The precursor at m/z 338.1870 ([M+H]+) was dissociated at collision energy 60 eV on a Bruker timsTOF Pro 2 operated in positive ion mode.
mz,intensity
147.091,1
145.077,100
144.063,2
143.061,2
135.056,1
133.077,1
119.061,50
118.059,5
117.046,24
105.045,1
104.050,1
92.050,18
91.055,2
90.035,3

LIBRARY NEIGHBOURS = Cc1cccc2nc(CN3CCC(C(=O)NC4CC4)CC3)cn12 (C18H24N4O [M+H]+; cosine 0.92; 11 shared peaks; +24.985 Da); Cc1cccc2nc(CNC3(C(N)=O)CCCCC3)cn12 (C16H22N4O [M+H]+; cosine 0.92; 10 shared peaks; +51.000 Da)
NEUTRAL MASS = 337.1790
CANDIDATE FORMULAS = C13H23N9S (0.0 ppm), C11H25FN7O2P (+1.7 ppm), C20H23N3O2 (+2.1 ppm), C17H27ClF3N (+3.9 ppm), C15H29FNO4P (-6.2 ppm); 30 CHNOPSFCl formulas within 10 ppm
FORMULA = C20H23N3O2
FRAGMENTS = 145.077 C9H9N2+, 119.061 C7H7N2+, 117.046 C7H5N2+
SMILES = c1c(CN2CC(O)CC2c2cccc(OC)c2)nc2cccc(C)n12
